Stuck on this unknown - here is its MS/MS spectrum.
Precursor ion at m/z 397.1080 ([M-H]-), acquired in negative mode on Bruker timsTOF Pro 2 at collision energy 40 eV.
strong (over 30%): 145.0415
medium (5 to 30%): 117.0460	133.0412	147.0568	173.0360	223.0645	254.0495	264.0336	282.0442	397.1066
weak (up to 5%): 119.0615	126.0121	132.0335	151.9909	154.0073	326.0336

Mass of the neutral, [M-H]- basis: 397.1080 + 1.0073 = 398.1153 Da
A 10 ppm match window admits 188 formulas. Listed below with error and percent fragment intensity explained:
C17H22N2O7S +1.3 ppm, 100%
C20H19ClN4O3 +1.8 ppm, 100%
C19H19N4O4P +2.2 ppm, 100%
On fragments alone C20H19ClN4O3 and C17H22N2O7S are a draw. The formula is C20H19ClN4O3 (+1.8 ppm, RDBE 13).
Major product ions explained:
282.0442 C15H9ClN3O-, loss of C5H9NO2
223.0645 C11H12ClN2O-, loss of C9H6N2O2
173.0360 C9H5N2O2-, loss of C11H13ClN2O
147.0568 C8H7N2O-, loss of C12H11ClN2O2
145.0415 C8H5N2O-, loss of C12H13ClN2O2
Answer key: N-[4-chloro-2-(pyrrolidine-1-carbonyl)phenyl]-2-(2-oxo-2,3-dihydro-1H-1,3-benzodiazol-1-yl)acetamide (C20H19ClN4O3); SMILES O=C(Cn1c(=O)[nH]c2ccccc21)Nc1ccc(Cl)cc1C(=O)N1CCCC1
